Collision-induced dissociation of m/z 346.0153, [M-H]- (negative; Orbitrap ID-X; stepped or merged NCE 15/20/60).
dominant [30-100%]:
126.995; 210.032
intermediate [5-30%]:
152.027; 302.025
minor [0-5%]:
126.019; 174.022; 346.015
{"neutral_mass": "347.0230", "fragments": "302.025 C12H13ClNO4S-; 210.032 C10H9ClNO2-; 126.995 C6H4ClO-", "neutral_losses": "CO2 (carbon dioxide) to 302.025", "formula": "C13H14ClNO6S", "rdbe": "7", "smiles": "O=C(O)C1CS(=O)(=O)CCN1C(=O)COc1ccccc1Cl"}
